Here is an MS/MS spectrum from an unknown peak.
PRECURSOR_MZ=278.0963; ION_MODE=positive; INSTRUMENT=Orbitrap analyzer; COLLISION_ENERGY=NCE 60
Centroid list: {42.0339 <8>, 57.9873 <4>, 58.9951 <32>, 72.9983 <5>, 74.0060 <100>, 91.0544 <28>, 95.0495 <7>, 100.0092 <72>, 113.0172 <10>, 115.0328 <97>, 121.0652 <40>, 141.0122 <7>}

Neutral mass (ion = [M+H]+): 278.0963 - 1.0073 = 277.0890 Da.
A 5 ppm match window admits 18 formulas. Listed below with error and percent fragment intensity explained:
C13H15N3O2S +1.9 ppm, 100%
C10H16FN3O3S -2.2 ppm, 100%
C8H16ClN7S +5.0 ppm, 87%
Tied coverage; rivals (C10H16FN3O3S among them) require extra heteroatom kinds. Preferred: C13H15N3O2S, +1.9 ppm, RDBE 8.
Peak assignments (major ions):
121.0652 C8H9O+, loss of C5H7N3OS
115.0328 C4H7N2S+, loss of C9H9NO2
113.0172 C4H5N2S+, loss of C9H11NO2
100.0092 C3H4N2S+, loss of C10H12NO2
91.0544 C7H7+, loss of C6H9N3O2S; benzyl/tropylium
Product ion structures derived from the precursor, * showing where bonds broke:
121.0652 *Cc1cccc(OC)c1
115.0328 *c1cnc(NC)s1
113.0172 *c1cnc(NC)s1
100.0092 *Nc1ncc(*)s1
What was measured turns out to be CNc1ncc(C(=O)NCc2cccc(OC)c2)s1, i.e. C13H15N3O2S.
